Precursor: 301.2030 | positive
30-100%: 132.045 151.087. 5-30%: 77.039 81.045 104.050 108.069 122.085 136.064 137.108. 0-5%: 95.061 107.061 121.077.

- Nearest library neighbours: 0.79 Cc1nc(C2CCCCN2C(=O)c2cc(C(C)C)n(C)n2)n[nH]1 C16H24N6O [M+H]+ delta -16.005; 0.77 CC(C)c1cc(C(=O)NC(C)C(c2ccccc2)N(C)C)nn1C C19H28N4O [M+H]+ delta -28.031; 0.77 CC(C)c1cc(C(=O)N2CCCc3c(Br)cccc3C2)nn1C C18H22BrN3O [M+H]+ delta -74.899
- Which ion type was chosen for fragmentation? [M+H]+
- Neutral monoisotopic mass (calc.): 300.1950
- Neutral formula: C17H24N4O
- Assigned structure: CCNCc1ccccc1NC(=O)c1cc(C(C)C)n(C)n1
- Instrument: Bruker timsTOF Pro 2
- Collision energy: 60 eV
- CCS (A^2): 178.5
